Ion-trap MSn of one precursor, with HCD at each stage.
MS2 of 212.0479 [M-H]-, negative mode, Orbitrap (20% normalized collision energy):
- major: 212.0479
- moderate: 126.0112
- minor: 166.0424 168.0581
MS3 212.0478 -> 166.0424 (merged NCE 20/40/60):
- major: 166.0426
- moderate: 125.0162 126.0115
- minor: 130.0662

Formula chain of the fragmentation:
C10H11ClNO2- -(CH2O2)-> C9H9ClN-
1. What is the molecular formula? C10H12ClNO2
2. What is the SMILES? c1cc(NC(C)(C)C(=O)O)ccc1Cl
